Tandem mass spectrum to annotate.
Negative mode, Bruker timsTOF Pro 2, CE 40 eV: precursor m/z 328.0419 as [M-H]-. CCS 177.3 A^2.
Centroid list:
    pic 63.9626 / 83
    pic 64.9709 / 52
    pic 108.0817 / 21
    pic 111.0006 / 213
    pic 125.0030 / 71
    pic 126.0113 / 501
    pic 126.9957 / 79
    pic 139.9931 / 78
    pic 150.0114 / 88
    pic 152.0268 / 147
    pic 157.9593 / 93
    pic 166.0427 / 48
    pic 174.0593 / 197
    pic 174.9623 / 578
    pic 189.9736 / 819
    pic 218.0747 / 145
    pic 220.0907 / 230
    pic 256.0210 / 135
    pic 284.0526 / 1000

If [M-H]- is correct, the neutral compound is 328.0419 + 1.0073 = 329.0492 Da.
Elemental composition C14H16ClNO4S (+1.0 ppm, RDBE 7), picked from 87 formulas within 10 ppm.
What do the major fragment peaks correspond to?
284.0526 C13H15ClNO2S-, loss of carbon dioxide (CO2)
256.0210 C11H11ClNO2S-, loss of C3H4O2
189.9736 C6H5ClNO2S-, loss of C8H10O2
174.9623 C6H4ClO2S-, loss of C8H11NO2
174.0593 C7H12NO2S-, loss of C7H3ClO2
157.9593 C6H3ClOS-, loss of C8H12NO3
111.0006 C6H4Cl-, loss of C8H11NO4S
Annotated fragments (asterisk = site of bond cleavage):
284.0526 *c1ccc(S(=O)(=O)NC2CCCC3CC32)c(Cl)c1
189.9736 *NS(=O)(=O)c1ccc(*)cc1Cl
174.9623 *c1ccc(S(*)(=O)=O)c(Cl)c1
174.0593 *S(=O)(=O)NC1CCCC2CC21
Annotated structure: rac-4-{[(1R,6S)-bicyclo[4.1.0]heptan-2-yl]sulfamoyl}-3-chlorobenzoic acid (C14H16ClNO4S), O=C(O)c1ccc(S(=O)(=O)NC2CCCC3CC32)c(Cl)c1
